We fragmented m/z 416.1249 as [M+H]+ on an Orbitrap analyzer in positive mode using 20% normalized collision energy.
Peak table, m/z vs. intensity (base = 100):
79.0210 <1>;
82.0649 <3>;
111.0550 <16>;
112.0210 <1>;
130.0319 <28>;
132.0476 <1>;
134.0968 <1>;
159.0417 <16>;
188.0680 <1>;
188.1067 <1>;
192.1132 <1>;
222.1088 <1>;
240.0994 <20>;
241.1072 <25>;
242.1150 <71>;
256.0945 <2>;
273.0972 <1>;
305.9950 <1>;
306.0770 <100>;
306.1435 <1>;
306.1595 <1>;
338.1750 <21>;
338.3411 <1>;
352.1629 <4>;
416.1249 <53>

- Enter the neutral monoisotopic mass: 415.1177
- Formula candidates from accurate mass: C18H20F3N3O3S (-0.3 ppm), C15H24ClF6NOS (+1.2 ppm), C22H22ClNO5 (-2.5 ppm), C14H24Cl2FN5O4 (-3.2 ppm); 95 CHNOPSFCl formulas within 5 ppm
- From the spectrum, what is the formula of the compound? C18H20F3N3O3S
- Molecular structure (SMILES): c1ccc(C(F)(F)F)cc1CS(=O)(=O)N1CCC(COc2ccc(C)nn2)C1
